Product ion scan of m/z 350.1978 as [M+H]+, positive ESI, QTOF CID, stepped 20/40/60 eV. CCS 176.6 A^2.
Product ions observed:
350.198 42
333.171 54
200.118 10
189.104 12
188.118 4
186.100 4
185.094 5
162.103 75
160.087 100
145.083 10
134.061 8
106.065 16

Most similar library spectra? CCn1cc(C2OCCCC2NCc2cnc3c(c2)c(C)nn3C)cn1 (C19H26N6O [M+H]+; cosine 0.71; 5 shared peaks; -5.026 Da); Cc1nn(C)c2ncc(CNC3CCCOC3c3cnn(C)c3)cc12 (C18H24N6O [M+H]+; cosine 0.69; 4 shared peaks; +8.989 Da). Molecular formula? C20H23N5O. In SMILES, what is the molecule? Cc1nn(C)c2ncc(CN(Cc3ccc(C(N)=O)cc3)C3CC3)cc12. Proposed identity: 4-{[cyclopropyl({1,3-dimethyl-1H-pyrazolo[3,4-b]pyridin-5-yl}methyl)amino]methyl}benzamide.
